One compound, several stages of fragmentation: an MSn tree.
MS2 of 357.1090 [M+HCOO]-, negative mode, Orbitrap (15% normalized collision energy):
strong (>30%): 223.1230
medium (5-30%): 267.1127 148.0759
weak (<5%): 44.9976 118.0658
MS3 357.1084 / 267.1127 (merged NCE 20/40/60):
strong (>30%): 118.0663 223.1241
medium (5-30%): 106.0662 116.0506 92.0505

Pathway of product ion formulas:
C18H17N2O6-, minus C2H2O4 gives C16H15N2O2-
1. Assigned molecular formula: C17H16N2O4
2. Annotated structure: O=C(Nc1ccccc1)OCC1CN(c2ccccc2)C(=O)O1
3. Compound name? (2-oxo-3-phenyl-1,3-oxazolidin-5-yl)methyl phenylcarbamate
